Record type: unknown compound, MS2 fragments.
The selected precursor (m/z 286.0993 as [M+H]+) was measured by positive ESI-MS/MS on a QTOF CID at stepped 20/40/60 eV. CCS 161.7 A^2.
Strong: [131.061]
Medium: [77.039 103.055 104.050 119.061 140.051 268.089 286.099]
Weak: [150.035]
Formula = C15H12FN3O2
Smiles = O=C(Cn1ncc2ccccc21)Nc1c(O)cccc1F
